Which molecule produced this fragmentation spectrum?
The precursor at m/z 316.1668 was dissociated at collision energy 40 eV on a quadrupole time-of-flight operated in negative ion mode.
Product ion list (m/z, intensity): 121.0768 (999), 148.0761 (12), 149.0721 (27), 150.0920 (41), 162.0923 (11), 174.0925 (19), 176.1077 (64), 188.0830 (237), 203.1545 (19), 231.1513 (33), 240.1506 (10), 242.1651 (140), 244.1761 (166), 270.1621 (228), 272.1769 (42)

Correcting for [M-H]-, the parent compound comes out at 316.1668 + 1.0073 = 317.1741 Da.
Formula: C17H23N3O3, +0.4 ppm, RDBE 8 (one of 22 candidates at 10 ppm).
Annotated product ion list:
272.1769 C16H22N3O-, loss of carbon dioxide (CO2)
270.1621 C16H20N3O-, loss of formic acid (or H2O + CO) (CH2O2)
242.1651 C15H20N3-, loss of C2H2O3
231.1513 C14H19N2O-, loss of C3H3NO2
188.0830 C10H10N3O-, loss of C7H12O2
150.0920 C9H12NO-, loss of C8H10N2O2
121.0768 C7H9N2-, loss of C10H13NO3
Rough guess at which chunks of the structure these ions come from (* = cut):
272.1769 *C1CC2CCCCC2N1C(=O)c1cc(C)nnc1CC
270.1621 *C1CC2CCCCC2N1C(=O)c1cc(C)nnc1CC
121.0768 *c1cc(C)nnc1CC
Answer: 1-(3-ethyl-6-methylpyridazine-4-carbonyl)-octahydro-1H-indole-2-carboxylic acid; C17H23N3O3; CCc1nnc(C)cc1C(=O)N1C(C(=O)O)CC2CCCCC21
